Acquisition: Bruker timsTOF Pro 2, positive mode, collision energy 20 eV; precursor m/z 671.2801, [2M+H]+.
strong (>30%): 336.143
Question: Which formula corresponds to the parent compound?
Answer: C16H16F3N5
